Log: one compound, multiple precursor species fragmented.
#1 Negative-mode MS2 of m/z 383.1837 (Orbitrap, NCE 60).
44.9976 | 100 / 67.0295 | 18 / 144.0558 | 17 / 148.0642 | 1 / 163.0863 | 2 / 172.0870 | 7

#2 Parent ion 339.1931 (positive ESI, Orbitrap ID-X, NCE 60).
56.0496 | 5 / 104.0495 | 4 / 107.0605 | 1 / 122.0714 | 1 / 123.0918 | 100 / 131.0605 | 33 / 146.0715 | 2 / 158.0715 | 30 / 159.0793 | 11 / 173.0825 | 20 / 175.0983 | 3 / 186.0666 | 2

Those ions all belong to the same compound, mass 338.1855 from 383.1837 as [M+HCOO]-, 338.1858 from 339.1931 as [M+H]+.
{"formula": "C18H22N6O", "fragments": "from the [M+H]+ precursor, 173.0825 C9H9N4+, 158.0715 C9H8N3+, 131.0605 C8H7N2+, 123.0918 C7H11N2+, 56.0496 C3H6N+", "smiles": "Cc1nn(C)c(C)c1CCC(=O)NCc1ccc(-n2ccnc2)nc1"}
